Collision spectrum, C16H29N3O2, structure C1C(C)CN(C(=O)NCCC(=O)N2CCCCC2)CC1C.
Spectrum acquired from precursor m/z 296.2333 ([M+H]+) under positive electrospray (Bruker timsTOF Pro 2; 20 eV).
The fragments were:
>30%: 114.1286	183.1136	211.1447 | 5-30%: 140.1080	296.2344
Ion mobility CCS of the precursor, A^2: 178.1
